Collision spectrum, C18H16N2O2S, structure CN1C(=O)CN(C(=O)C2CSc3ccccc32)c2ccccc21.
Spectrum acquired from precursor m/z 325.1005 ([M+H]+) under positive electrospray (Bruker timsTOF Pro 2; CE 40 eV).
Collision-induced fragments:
91.054/179 119.060/30 120.068/34 132.068/64 133.075/34 135.027/1000 135.093/58 145.076/49 146.084/85 161.006/20 163.087/345
Ion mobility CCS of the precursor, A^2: 170.1
